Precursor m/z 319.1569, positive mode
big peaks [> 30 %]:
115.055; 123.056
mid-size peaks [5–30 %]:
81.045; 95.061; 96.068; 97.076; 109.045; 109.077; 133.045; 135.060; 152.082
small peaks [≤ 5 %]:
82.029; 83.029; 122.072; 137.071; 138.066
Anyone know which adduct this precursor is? [M+H]+
Which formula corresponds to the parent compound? C16H19FN4O2
What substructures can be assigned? amide, benzene ring, pyrazole, aryl fluoride
Structural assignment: Cc1cc(C(=O)NCC(Cc2ccc(F)cc2)C(N)=O)n(C)n1
Instrument: Bruker timsTOF Pro 2
Which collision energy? 60 eV
CCS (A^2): 171.4
